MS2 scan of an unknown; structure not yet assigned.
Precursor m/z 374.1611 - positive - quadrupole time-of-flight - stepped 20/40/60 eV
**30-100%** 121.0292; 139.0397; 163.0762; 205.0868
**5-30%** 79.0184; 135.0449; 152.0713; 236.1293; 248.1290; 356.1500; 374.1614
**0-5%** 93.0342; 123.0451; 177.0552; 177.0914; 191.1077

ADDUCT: [M+H]+
FORMULA: C20H23NO6
GROUPS: carboxylic acid; amide; benzene ring; furan
SMILES: Cc1oc(CN(C)C(=O)CCc2ccc3c(c2)OCCCO3)cc1C(=O)O
NAME: 5-{[3-(3,4-dihydro-2H-1,5-benzodioxepin-7-yl)-N-methylpropanamido]methyl}-2-methylfuran-3-carboxylic acid
